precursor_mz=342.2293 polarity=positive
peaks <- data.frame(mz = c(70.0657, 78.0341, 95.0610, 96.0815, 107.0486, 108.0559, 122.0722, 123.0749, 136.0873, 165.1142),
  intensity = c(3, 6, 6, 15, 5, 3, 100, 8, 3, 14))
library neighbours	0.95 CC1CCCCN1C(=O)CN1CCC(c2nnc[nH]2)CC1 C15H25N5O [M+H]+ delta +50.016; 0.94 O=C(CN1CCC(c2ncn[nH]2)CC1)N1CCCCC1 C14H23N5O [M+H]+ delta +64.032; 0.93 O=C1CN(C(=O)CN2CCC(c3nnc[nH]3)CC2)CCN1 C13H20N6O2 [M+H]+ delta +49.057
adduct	[M+H]+
formula	C19H27N5O
fragments	165.1142 C8H13N4+, 122.0722 C6H8N3+, 96.0815 C6H10N+
name	N-benzyl-N-(propan-2-yl)-2-[4-(4H-1,2,4-triazol-3-yl)piperidin-1-yl]acetamide
smiles	CC(C)N(Cc1ccccc1)C(=O)CN1CCC(c2nnc[nH]2)CC1
instrument	Bruker timsTOF Pro 2
collision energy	60 eV
ccs	187.5
